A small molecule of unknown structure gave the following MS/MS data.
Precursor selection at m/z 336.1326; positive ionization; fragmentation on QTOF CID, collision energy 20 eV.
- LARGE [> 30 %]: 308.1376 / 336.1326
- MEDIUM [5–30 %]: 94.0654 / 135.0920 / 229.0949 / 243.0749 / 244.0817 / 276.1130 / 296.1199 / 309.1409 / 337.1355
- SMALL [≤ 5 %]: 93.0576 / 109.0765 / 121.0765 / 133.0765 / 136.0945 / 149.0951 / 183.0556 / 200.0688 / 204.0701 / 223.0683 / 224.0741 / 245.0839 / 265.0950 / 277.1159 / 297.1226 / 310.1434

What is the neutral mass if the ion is [M+H]+? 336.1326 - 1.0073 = 335.1253 Da.
Filtering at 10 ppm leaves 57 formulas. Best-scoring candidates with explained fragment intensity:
C12H14FN9O2 -0.4 ppm, 79%
C12H22N3O6P +2.1 ppm, 77%
C17H16F3N3O +2.3 ppm, 81%
C15H13N9O +3.0 ppm, 78%
C11H18FN5O6 +3.6 ppm, 78%
The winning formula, C17H16F3N3O, shows a +2.3 ppm deviation and RDBE 10.
Taking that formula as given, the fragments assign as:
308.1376 C16H17F3N3+, loss of carbon monoxide (CO)
276.1130 C17H14N3O+, loss of F3H3
244.0817 C11H11F3N2O+, loss of C6H6N
135.0920 C8H11N2+, loss of C9H6F3NO
94.0654 C6H8N+, loss of C11H9F3N2O
The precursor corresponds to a C17H16F3N3O species with structure O=C1NCCN(Cc2ccccn2)C1c1ccccc1C(F)(F)F.
